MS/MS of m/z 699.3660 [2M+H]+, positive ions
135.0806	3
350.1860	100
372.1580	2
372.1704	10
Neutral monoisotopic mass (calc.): 349.1790. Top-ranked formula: C21H23N3O2. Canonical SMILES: O=C(c1ccc(Cn2cccn2)cc1)N(C)Cc1ccccc1OCC. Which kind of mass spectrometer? Bruker timsTOF Pro 2. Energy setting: 20 eV. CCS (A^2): 266.0.
